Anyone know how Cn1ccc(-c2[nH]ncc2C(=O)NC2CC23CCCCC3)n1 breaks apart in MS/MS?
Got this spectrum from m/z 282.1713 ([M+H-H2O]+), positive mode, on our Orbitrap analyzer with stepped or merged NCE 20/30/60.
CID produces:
91.0539:22 (C7H7+),103.0537:2
104.0617:2,107.0601:9
117.0695:16,119.0853:62
123.0662:8,135.0551:14
147.0662:32 (C7H7N4+),164.0930:100 (C7H10N5+)
282.1714:26 (C16H20N5+)
